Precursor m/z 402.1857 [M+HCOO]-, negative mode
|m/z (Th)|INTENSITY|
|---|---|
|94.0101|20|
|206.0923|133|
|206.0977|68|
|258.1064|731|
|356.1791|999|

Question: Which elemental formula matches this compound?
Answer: C17H25F2N3O3
Question: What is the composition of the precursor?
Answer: C18H26F2N3O5-
Question: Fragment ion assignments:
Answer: 356.1791 C17H24F2N3O3-, 258.1064 C11H14F2N3O2-, 206.0923 C10H12N3O2-
Question: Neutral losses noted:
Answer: CH2O2 (formic acid from the adduct) to 356.1791
Question: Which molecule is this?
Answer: N-[(2R,3S)-2-(1,3-dimethyl-1H-pyrazol-4-yl)oxolan-3-yl]-2,2-difluoro-2-(1-hydroxycyclohexyl)acetamide
Question: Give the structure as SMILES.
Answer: Cc1nn(C)cc1C1OCCC1NC(=O)C(F)(F)C1(O)CCCCC1
Question: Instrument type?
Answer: Bruker timsTOF Pro 2
Question: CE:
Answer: 20/40/60 eV combined
Question: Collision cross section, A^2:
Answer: 189.4
